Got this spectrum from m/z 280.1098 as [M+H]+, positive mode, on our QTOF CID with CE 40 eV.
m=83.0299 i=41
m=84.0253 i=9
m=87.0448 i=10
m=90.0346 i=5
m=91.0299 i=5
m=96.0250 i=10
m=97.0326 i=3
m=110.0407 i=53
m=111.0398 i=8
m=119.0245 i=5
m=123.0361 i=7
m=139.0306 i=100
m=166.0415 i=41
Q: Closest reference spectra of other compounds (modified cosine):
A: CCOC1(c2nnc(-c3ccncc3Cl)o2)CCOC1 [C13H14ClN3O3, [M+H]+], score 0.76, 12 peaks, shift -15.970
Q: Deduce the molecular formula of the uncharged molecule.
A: C13H14FN3O3
Q: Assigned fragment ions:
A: 166.0415 C7H5FN3O+; 119.0245 C6H3N2O+; 96.0250 C5H3FN+; 87.0448 C4H7O2+
Q: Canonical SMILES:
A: CCOC1(c2nnc(-c3ccncc3F)o2)CCOC1
